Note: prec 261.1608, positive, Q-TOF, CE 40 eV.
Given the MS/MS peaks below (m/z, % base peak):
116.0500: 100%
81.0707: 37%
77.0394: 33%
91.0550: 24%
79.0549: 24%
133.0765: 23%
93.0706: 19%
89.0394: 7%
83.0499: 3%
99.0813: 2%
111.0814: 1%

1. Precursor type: [M+H]+
2. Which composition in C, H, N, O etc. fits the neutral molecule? C15H20N2O2
3. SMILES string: N#Cc1cccc(CNC2(CCO)CCOCC2)c1
4. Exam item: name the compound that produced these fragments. 3-({[4-(2-hydroxyethyl)oxan-4-yl]amino}methyl)benzonitrile
